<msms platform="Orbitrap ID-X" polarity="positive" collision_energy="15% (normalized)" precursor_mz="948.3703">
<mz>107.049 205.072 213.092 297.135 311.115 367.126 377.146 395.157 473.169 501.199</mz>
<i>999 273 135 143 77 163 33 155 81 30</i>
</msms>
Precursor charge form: [M+NH4]+. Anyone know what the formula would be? C42H58O23. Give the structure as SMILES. CC(=O)OCC1OC(OC(CC(=O)OCc2ccc(OC3OC(CO)C(O)C(O)C3O)cc2)(CC(C)C)C(=O)OCc2ccc(OC3OC(CO)C(O)C(O)C3O)cc2)C(O)C(O)C1O. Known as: Gymnoside III.
